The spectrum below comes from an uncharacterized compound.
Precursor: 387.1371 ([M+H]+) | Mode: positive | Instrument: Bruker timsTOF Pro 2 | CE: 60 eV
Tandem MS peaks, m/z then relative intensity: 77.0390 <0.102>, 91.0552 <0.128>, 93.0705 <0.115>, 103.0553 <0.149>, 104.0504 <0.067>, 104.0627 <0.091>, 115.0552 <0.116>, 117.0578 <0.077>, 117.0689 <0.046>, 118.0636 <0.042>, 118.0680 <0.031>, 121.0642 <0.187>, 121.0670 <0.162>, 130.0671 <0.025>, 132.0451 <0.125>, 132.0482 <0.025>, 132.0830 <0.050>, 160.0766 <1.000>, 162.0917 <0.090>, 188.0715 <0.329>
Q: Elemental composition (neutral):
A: C20H22N2O4S
Q: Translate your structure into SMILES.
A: CC(NC(=O)c1cccc(N2CCCC2=O)c1)c1ccc(S(C)(=O)=O)cc1
Q: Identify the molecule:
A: N-[1-(4-methanesulfonylphenyl)ethyl]-3-(2-oxopyrrolidin-1-yl)benzamide
